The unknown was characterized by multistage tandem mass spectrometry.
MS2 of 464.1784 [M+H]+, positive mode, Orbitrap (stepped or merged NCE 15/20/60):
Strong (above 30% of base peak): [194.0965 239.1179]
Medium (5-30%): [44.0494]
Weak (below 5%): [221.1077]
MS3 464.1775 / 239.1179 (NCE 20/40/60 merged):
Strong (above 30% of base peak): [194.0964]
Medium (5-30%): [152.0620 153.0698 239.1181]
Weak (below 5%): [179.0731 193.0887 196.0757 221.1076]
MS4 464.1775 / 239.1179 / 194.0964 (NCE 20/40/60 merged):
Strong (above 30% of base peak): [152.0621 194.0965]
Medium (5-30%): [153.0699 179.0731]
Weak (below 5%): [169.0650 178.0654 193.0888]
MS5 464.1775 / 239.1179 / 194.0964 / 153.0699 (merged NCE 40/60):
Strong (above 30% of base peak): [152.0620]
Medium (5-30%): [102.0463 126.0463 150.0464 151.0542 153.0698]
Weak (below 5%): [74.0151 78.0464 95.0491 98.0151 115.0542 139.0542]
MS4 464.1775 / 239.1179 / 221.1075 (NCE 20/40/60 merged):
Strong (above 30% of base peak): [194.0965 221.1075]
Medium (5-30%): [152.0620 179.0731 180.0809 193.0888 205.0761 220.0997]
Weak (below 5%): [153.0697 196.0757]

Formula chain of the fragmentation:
C26H24F2N3O3+, minus C11H9F2NO2 gives C15H15N2O+, minus CH3NO gives C14H12N+, minus C2H3N gives C12H9+
C26H24F2N3O3+, minus C11H9F2NO2 gives C15H15N2O+, minus H2O gives C15H13N2+
What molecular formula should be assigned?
C26H23F2N3O3
Chemotaxonomic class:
Amino acids, peptides, and analogues
Resolved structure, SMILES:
CC(NC(=O)Cc1cc(F)cc(F)c1)C(=O)NC1C(=O)N(C)c2ccccc2-c2ccccc21
